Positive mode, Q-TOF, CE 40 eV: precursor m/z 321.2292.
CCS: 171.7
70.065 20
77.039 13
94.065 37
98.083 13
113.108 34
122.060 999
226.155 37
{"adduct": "[M+H]+", "neutral_mass": "320.2212", "candidate_formulas": "C17H28N4O2 (+2.2 ppm), C17H36OS2 (+3.6 ppm), C16H32O6 (+6.4 ppm), C10H25FN10O (+7.0 ppm), C12H26F2N8 (-9.1 ppm); 12 CHNOPSFCl formulas within 10 ppm", "formula": "C17H28N4O2", "smiles": "Cc1ccn(C)c1C(=O)N1CCOC(CN2CCN(C)CC2)C1", "name": "4-(1,3-dimethyl-1H-pyrrole-2-carbonyl)-2-[(4-methylpiperazin-1-yl)methyl]morpholine"}
